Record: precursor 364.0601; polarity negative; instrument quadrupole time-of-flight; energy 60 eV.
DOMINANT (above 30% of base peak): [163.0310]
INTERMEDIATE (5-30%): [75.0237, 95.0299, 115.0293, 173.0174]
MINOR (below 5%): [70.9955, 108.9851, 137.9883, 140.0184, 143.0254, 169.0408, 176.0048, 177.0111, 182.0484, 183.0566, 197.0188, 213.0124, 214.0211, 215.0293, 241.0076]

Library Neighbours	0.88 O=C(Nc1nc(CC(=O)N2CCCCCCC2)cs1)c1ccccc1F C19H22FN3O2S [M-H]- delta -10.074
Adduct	[M-H]-
Formula	C16H16FN3O2S2
Fragments	214.0211 C11H6N2OS-, 173.0174 C9H5N2S-, 137.9883 C5H2N2OS-, 95.0299 C6H4F-, 75.0237 C6H3-
Smiles	O=C(Nc1nc(CC(=O)N2CCSCC2)cs1)c1ccccc1F
